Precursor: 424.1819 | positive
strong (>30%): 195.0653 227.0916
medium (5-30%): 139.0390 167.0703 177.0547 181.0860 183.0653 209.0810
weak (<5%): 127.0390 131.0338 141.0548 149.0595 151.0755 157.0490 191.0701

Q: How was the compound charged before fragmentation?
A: [M+NH4]+
Q: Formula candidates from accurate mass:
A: C19H21ClF2N6 (-0.9 ppm), C17H26O11 (+1.4 ppm), C19H23FN4O3S (+1.4 ppm), C13H25F3N4O5S (-4.2 ppm); 83 CHNOPSFCl formulas within 5 ppm
Q: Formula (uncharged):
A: C17H26O11
Q: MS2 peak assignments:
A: 227.0916 C11H15O5+, 209.0810 C11H13O4+, 195.0653 C10H11O4+, 183.0653 C9H11O4+, 181.0860 C10H13O3+, 177.0547 C10H9O3+, 167.0703 C9H11O3+, 139.0390 C7H7O3+
Q: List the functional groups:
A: ester; alcohol; methoxy; glycoside
Q: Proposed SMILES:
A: COC(=O)C1=COC(OC2OC(CO)C(O)C(O)C2O)C2C(C)OC(O)CC12
Q: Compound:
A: Morroniside
Q: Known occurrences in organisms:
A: Lonicera tatarica, Lonicera japonica, Cornus officinalis and others
Q: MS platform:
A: Orbitrap ID-X
Q: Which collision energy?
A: 20% (normalized)
